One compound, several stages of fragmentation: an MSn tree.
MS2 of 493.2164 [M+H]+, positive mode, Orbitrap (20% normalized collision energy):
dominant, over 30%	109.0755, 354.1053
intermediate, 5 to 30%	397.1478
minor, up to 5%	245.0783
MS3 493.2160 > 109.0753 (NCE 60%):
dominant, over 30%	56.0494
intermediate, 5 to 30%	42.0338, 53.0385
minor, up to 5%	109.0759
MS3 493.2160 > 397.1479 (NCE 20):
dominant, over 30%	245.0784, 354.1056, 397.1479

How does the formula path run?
C23H28F3N6O3+ -(C17H19F3N4O3)-> C6H9N2+
C23H28F3N6O3+ -(C5H8N2)-> C18H20F3N4O3+
Molecular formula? C23H27F3N6O3. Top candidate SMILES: COc1ccc(C2CC(C(F)(F)F)n3ncc(C(=O)N(C)Cc4cnn(C)c4C)c3N2)cc1OC.
